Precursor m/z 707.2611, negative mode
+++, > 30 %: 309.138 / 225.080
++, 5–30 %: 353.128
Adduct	[2M-H]-
Formula	C17H23ClN2O4
Precursor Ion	C34H45Cl2N4O8-
Smiles	CCN(CC(=O)NCc1ccc(Cl)cc1)C(=O)C(C(=O)O)C(C)C
Instrument	Bruker timsTOF Pro 2
Collision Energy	20/40/60 eV combined
Ccs	258.2
